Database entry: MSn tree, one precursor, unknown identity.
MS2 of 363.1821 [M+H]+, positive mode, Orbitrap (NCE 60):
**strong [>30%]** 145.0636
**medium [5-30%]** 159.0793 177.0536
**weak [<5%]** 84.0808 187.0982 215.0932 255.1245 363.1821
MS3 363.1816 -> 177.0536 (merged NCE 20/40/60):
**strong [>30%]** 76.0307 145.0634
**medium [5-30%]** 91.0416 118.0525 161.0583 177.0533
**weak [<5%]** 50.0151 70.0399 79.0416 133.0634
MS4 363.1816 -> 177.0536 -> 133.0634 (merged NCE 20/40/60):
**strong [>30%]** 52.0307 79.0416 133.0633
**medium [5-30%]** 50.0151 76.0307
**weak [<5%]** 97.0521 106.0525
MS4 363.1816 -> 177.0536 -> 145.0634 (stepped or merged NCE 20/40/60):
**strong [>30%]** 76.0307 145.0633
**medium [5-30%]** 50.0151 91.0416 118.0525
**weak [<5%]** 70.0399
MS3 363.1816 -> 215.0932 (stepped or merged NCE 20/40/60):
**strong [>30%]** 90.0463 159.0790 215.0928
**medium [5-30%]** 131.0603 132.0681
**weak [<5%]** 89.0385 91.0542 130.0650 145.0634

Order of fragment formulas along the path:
C21H23N4O2+ -(C10H12O)-> C11H11N4O+
FORMULA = C21H22N4O2
SMILES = c1ccccc1C(O)C1CCN(C(=O)c2ccc(-n3cnnc3)cc2)CC1
